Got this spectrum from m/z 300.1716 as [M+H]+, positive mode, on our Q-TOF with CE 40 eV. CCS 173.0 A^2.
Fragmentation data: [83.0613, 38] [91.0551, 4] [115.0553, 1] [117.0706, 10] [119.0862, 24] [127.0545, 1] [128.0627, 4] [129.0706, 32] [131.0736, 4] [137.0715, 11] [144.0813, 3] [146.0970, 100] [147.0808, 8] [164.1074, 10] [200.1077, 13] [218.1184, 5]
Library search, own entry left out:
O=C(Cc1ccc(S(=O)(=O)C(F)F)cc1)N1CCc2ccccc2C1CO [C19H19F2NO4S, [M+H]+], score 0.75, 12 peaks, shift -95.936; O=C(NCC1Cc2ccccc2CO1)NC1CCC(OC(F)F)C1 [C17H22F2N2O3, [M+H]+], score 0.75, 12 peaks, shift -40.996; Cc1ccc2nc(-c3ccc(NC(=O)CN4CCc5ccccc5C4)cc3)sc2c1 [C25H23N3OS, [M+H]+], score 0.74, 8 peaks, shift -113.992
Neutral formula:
C17H21N3O2
Candidate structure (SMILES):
Cc1cnn(CCC(=O)N2CCc3ccccc3C2CO)c1
